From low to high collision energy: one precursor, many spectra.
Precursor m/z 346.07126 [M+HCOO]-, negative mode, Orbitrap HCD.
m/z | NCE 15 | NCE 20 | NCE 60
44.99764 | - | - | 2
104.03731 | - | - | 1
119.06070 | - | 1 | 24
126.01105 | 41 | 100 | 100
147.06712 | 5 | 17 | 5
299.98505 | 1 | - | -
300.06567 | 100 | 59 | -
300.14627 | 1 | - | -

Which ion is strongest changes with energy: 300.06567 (C14H11ClN5O-) at the low end, 126.01105 (C6H5ClN-) at the high end.
Formula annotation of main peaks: 300.06567 C14H11ClN5O-; 147.06712 C7H7N4-; 126.01105 C6H5ClN-
Top-ranked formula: C14H12ClN5O
Structure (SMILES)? Cn1nnc2cc(NC(=O)Nc3ccc(Cl)cc3)ccc21
